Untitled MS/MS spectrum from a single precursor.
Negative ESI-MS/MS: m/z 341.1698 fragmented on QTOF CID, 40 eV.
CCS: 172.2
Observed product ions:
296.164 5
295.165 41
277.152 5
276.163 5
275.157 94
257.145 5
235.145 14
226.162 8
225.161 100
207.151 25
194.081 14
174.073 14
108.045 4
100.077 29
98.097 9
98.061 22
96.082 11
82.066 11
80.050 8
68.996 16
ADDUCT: [M+HCOO]-
FORMULA: C13H23F3N2O2
SMILES: CC(C)(C)CC(NC(=O)N1CCCC(O)C1)C(F)(F)F
